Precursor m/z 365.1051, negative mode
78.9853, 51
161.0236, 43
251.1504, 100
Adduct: [M+Cl]-
Formula: C13H22N4O4S
Fragments: 251.1504 C12H19N4O2-; 78.9853 CH3O2S-
Groups: amide, sulfonamide, pyrazole
Smiles: CN(CC(=O)Nc1cnn(CC2CCOCC2)c1)S(C)(=O)=O
Instrument: Orbitrap ID-X
Collision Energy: NCE 60%
